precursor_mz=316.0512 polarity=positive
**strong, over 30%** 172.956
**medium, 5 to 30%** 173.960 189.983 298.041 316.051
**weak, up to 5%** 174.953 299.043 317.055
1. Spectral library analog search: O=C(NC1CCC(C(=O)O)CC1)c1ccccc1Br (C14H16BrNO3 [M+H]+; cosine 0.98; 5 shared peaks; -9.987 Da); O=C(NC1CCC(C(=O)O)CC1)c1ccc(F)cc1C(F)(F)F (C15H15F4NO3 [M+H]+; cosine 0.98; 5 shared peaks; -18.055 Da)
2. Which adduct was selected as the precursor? [M+H]+
3. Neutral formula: C14H15Cl2NO3
4. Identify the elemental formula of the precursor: C14H16Cl2NO3+
5. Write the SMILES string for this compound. O=C(NC1CCC(C(=O)O)CC1)c1cccc(Cl)c1Cl
6. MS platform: Bruker timsTOF Pro 2
7. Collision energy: 20 eV
8. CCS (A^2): 166.1
